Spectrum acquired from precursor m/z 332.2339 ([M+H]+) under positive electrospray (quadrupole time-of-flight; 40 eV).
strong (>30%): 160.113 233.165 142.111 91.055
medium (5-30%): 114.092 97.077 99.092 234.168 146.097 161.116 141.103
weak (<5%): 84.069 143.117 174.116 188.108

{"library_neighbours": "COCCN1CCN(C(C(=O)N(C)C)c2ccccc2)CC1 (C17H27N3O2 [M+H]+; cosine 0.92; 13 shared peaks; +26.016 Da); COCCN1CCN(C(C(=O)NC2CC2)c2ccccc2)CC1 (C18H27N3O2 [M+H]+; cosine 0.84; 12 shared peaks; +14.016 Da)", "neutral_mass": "331.2260", "formula": "C19H29N3O2", "fragments": "233.165 C14H21N2O+; 160.113 C11H14N+; 142.111 C7H14N2O+; 114.092 C6H12NO+; 91.055 C7H7+", "smiles": "CC(O)CN1CCN(C(C(=O)N2CCCC2)c2ccccc2)CC1"}
